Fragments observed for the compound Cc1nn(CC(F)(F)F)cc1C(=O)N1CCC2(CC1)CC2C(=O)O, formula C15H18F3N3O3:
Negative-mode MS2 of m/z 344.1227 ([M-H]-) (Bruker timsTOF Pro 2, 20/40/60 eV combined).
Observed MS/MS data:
68.997 (5, CF3-), 143.043 (6, C6H5F2N2-), 163.049 (22, C6H6F3N2-), 239.101 (6, C12H13F2N2O-), 259.107 (19, C12H14F3N2O-), 300.133 (7, C14H17F3N3O-), 324.118 (39, C15H16F2N3O3-), 344.123 (100, C15H17F3N3O3-)
